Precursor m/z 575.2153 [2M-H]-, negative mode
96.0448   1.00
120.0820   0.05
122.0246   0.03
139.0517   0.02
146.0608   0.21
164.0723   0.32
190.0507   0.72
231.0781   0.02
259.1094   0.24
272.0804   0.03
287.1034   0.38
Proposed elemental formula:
C15H16N2O4
Library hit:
3-[3-(5-ethyl-1,3-oxazole-4-amido)phenyl]propanoic acid
Structure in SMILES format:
CCc1ocnc1C(=O)Nc1cccc(CCC(=O)O)c1
Which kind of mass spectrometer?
Bruker timsTOF Pro 2
Energy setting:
60 eV
CCS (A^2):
221.9
